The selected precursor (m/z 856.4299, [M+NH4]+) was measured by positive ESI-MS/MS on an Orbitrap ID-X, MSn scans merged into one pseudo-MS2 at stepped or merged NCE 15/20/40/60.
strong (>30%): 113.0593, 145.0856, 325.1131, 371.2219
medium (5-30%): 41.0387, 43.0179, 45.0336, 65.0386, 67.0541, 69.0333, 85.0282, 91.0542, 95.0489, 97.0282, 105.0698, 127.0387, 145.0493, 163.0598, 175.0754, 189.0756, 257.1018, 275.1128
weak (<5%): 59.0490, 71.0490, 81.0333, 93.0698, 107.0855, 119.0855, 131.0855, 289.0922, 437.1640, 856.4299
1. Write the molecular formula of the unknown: C42H62O17
2. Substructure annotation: lactone, alcohol, methoxy, glycoside, epoxide, steroid-type tetracycle
3. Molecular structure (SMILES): O1C(OC2CCC3(C)C(CCC45OC46CC=C(C4=CC(=O)OC4)C6(C)CCC35)C2)CC(OC)C(OC2OC(COC3OC(CO)C(O)C(O)C3O)C(O)C(O)C2O)C1C
4. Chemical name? Dehydroadynerigenin beta-neritrioside
5. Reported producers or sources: Nerium oleander
